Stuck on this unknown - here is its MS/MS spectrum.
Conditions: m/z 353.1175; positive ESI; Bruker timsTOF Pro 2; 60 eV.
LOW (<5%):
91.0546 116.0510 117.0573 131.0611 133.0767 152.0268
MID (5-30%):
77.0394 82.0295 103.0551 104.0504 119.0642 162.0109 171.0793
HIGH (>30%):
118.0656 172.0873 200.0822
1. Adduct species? [M+H]+
2. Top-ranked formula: C19H17ClN4O
3. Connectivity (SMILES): Cn1c(CC(=O)N2CCc3ccc(Cl)cc32)nnc1-c1ccccc1
